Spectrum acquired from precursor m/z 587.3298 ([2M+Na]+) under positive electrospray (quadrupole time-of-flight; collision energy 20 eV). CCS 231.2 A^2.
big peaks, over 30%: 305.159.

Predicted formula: C13H22N4O3
Ion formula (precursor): C26H44N8NaO6+
Propose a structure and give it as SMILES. Cc1noc(C2CN(C(=O)CC(C)(C)O)CCN2C)n1
